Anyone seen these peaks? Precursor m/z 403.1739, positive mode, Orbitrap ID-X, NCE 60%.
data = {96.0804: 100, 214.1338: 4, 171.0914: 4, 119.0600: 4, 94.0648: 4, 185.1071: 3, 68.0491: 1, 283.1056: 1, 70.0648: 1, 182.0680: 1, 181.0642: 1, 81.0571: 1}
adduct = [M+H]+
candidate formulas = C21H21F3N4O (-0.3 ppm), C15H23FN6O6 (+0.8 ppm), C18H30N2O4S2 (+4.8 ppm); 62 CHNOPSFCl formulas within 5 ppm
formula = C21H21F3N4O
fragments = 214.1338 C13H16N3+; 185.1071 C12H13N2+; 171.0914 C11H11N2+; 119.0600 C7H7N2+; 96.0804 C6H10N+; 94.0648 C6H8N+
groups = amide; tertiary amine; benzene ring; piperidine; imidazole; trifluoromethyl
smiles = c1cccc2[nH]c(C3CCN(CC(=O)Nc4ccccc4C(F)(F)F)CC3)nc12
